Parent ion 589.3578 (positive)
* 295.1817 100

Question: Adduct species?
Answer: [2M+H]+
Question: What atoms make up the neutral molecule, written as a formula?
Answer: C16H23FN2O2
Question: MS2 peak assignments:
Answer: 295.1817 C16H24FN2O2+
Question: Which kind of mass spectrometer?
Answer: Bruker timsTOF Pro 2
Question: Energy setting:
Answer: 20 eV
Question: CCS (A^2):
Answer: 235.7
